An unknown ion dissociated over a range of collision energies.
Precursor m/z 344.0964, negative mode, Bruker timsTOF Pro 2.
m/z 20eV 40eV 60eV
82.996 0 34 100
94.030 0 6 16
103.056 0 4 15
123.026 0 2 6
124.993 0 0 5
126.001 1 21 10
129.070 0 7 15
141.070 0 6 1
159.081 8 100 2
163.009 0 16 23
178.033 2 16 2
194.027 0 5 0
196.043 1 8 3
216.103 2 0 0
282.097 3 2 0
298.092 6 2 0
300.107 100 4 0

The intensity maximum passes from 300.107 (C17H18NO2S-) at low energy to 82.996 (C4H3S-) at high energy.
- Precursor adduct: [M-H]-
- What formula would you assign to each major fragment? 300.107 C17H18NO2S-; 178.033 C9H8NOS-; 159.081 C11H11O-; 129.070 C10H9-; 126.001 C5H4NOS-; 103.056 C8H7-; 94.030 C5H4NO-; 82.996 C4H3S-
- Determine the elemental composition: C18H19NO4S
- Predicted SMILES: O=C(NCC1(CO)CCC1c1ccccc1)c1csc(C(=O)O)c1
